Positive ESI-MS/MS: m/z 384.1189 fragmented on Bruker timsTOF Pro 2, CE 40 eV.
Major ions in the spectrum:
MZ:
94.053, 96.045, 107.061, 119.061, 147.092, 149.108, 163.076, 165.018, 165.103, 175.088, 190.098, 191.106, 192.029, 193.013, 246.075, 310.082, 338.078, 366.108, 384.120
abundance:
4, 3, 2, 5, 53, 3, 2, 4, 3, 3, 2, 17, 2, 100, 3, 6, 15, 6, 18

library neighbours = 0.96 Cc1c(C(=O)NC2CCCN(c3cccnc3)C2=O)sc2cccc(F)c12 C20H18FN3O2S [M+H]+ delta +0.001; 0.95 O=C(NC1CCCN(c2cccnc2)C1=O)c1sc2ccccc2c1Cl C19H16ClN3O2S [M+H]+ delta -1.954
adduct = [M+H]+
candidate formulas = C11H18F5N3O6 (+0.1 ppm), C13H22ClF4NO5 (-1.7 ppm), C20H18FN3O2S (+3.3 ppm); 133 CHNOPSFCl formulas within 10 ppm
formula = C20H18FN3O2S
fragments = 366.108 C20H17FN3OS+; 338.078 C18H13FN3OS+; 310.082 C17H13FN3S+; 193.013 C10H6FOS+; 119.061 C7H7N2+
neutral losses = H2O (water) to 366.108
groups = amide; lactam; benzene ring; pyridine; thiophene; aryl fluoride
smiles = Cc1c(C(=O)NC2CCCN(c3cccnc3)C2=O)sc2ccc(F)cc12
name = 5-fluoro-3-methyl-N-[2-oxo-1-(pyridin-3-yl)piperidin-3-yl]-1-benzothiophene-2-carboxamide
